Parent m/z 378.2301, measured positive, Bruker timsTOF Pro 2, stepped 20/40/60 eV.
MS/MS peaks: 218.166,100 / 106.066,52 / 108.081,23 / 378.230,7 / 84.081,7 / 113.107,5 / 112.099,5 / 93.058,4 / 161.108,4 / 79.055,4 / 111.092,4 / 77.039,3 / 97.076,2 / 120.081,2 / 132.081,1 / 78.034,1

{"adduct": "[M+H]+", "formula": "C22H27N5O", "smiles": "Cc1ccc(-c2noc(C(C)N3CCN(Cc4cccnc4C)CC3)n2)cc1"}
